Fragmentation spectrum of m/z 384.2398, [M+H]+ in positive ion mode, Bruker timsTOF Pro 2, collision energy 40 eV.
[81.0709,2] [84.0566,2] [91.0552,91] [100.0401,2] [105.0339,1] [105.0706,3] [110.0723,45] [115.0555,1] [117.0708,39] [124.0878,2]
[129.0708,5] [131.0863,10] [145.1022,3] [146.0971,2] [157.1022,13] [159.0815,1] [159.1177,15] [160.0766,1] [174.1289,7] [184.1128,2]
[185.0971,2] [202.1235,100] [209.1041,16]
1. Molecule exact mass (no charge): 383.2321
2. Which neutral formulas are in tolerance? C21H29N5O2 (+1.0 ppm), C18H30FN5O3 (-1.9 ppm), C20H33NO6 (+4.5 ppm); 34 CHNOPSFCl formulas within 10 ppm
3. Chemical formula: C21H29N5O2
4. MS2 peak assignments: 209.1041 C9H13N4O2+; 202.1235 C13H16NO+; 159.1177 C12H15+; 157.1022 C12H13+; 131.0863 C10H11+; 117.0708 C9H9+; 110.0723 C5H8N3+; 91.0552 C7H7+
5. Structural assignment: COC1CC(c2nncn2C)N(C(=O)N2CCC(Cc3ccccc3)CC2)C1
6. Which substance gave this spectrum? 4-benzyl-1-[(2S,4R)-4-methoxy-2-(4-methyl-4H-1,2,4-triazol-3-yl)pyrrolidine-1-carbonyl]piperidine
